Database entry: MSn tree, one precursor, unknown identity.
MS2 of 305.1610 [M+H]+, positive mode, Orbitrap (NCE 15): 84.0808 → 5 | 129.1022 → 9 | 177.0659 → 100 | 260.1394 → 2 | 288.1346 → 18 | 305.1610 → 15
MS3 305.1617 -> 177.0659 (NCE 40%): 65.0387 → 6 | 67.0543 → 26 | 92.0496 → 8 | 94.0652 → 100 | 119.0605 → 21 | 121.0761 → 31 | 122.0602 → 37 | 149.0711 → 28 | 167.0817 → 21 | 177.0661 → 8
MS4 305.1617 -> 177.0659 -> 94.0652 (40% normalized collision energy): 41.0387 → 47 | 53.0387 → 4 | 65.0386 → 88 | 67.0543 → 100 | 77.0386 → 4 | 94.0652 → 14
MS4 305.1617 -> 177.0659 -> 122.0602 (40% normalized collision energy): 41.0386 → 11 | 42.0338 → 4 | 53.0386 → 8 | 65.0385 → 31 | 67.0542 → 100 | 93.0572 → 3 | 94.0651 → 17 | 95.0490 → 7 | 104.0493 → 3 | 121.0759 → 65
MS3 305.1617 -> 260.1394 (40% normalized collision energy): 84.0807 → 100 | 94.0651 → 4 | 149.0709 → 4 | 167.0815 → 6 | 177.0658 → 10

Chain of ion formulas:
C15H21N4O3+ -(C6H12N2O)-> C9H9N2O2+ -(C3HNO2)-> C6H8N+
C15H21N4O3+ -(C6H12N2O)-> C9H9N2O2+ -(C2HNO)-> C7H8NO+
C15H21N4O3+ -(CH3NO)-> C14H18N3O2+
Formula	C15H20N4O3
Smiles	C1CCc2ncn(CC(=O)N3CCCCC3C(N)=O)c(=O)c21
